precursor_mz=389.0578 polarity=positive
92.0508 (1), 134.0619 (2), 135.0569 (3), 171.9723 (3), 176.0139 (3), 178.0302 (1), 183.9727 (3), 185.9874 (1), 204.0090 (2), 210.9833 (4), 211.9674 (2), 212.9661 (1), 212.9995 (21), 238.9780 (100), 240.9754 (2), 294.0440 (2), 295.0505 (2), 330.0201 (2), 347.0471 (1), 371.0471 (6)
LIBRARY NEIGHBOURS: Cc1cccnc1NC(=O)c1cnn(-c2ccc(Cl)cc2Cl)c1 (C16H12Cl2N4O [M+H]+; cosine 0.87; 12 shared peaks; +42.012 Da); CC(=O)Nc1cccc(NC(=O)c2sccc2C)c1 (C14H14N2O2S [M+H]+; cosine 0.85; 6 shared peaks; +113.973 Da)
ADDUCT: [M+H]+
CANDIDATE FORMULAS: C8H16F4N4O5S2 (+1.8 ppm), C13H13F5N2O4S (-2.8 ppm), C18H14Cl2N4O2 (+2.9 ppm), C10H21Cl2F2N2O5P (-7.2 ppm), C13H22Cl2F4S2 (+7.5 ppm); 231 CHNOPSFCl formulas within 10 ppm
FORMULA: C18H14Cl2N4O2
FRAGMENTS: 371.0471 C18H13Cl2N4O+; 238.9780 C10H5Cl2N2O+; 212.9995 C9H7Cl2N2+; 210.9833 C9H5Cl2N2+
SMILES: CC(=O)Nc1cccc(NC(=O)c2cnn(-c3ccc(Cl)cc3Cl)c2)c1
NAME: 1-(2,4-dichlorophenyl)-N-(3-acetamidophenyl)-1H-pyrazole-4-carboxamide
INSTRUMENT: Bruker timsTOF Pro 2
COLLISION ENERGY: 40 eV
CCS: 205.0
